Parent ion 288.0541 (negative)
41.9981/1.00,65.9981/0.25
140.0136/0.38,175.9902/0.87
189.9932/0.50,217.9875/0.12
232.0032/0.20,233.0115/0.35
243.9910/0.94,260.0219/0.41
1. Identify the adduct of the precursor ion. [M-H]-
2. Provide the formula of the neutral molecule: C14H12ClN3O2
3. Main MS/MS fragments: 243.9910 C11H3ClN3O2-; 189.9932 C9H3ClN2O-; 41.9981 CNO-
4. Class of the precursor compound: Organoheterocyclic compounds > Benzofurans
5. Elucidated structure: O=c1nc(C2CCCN2)[nH]c2c1oc1ccc(Cl)cc12
6. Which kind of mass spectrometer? Orbitrap ID-X
7. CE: 60% (normalized)
